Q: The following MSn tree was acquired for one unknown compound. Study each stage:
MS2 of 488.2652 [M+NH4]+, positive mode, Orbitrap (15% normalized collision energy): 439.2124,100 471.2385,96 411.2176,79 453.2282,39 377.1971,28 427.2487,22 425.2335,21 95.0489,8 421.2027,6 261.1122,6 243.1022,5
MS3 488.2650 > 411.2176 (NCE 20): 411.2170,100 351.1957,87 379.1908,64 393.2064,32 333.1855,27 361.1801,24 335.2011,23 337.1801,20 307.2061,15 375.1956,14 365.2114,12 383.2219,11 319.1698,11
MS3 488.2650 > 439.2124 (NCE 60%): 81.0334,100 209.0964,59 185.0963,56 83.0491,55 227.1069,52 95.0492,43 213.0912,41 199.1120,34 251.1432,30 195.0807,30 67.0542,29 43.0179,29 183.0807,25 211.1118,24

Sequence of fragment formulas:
C27H38NO7+ -(C2H7NO2)-> C25H31O5+
C27H38NO7+ -(CH7NO)-> C26H31O6+
1. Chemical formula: C27H34O7
2. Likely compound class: Lipids and lipid-like molecules > Prenol lipids > Triterpenoids
3. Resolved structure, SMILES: C=C1C2CCC3(C)C(c4ccoc4)OC(=O)CC13OC1CC(=O)C(C)(C)C(CC(=O)OC)C12C
4. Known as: Methyl angolensate
